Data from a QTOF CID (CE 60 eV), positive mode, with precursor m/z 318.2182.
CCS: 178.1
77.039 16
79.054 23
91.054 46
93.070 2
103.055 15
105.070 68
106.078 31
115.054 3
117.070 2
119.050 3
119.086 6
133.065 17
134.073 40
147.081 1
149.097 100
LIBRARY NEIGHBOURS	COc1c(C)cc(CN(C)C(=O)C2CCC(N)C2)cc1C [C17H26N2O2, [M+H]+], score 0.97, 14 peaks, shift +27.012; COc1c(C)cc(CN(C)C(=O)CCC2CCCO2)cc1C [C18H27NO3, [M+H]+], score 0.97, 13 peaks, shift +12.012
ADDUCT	[M+H]+
NEUTRAL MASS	317.2103
FORMULA	C18H27N3O2
PRECURSOR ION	C18H28N3O2+
SMILES	COc1c(C)cc(CN2CCCC(N3CCNC3=O)C2)cc1C
